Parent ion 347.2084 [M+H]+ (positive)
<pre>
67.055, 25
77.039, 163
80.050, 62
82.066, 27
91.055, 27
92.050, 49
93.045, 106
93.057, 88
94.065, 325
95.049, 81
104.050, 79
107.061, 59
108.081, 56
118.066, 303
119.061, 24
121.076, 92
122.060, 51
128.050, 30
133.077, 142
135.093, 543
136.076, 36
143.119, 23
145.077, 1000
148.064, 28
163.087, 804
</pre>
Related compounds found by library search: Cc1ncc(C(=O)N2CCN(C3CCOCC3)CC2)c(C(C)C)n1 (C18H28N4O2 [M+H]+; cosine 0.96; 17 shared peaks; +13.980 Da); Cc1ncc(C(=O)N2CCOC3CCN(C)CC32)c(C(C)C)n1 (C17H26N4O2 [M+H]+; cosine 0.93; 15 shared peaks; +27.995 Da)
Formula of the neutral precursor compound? C18H26N4O3
Deduced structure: CC(=O)N1CCOC2CCN(C(=O)c3cnc(C)nc3C(C)C)CC21
Instrument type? Bruker timsTOF Pro 2
Which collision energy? 60 eV
Collision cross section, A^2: 181.7
